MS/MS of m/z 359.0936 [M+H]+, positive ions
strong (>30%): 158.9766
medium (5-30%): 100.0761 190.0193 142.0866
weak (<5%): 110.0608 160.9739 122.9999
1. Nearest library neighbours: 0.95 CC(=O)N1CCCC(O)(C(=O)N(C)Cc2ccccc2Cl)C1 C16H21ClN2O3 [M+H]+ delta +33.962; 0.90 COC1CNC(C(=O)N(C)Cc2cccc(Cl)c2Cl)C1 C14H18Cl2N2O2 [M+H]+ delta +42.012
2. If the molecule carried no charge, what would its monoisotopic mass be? 358.0851
3. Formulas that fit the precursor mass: C10H17F3N6OS2 (+1.6 ppm), C16H20Cl2N2O3 (+3.4 ppm), C20H14N4OS (-7.0 ppm); 126 CHNOPSFCl formulas within 10 ppm
4. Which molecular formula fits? C16H20Cl2N2O3
5. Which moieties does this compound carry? amide; alcohol; benzene ring; piperidine; aryl chloride
6. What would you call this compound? 1-acetyl-N-[(2,6-dichlorophenyl)methyl]-3-hydroxy-N-methylpiperidine-3-carboxamide
7. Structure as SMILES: CC(=O)N1CCCC(O)(C(=O)N(C)Cc2c(Cl)cccc2Cl)C1
8. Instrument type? Bruker timsTOF Pro 2
9. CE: 40 eV
10. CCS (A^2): 173.8
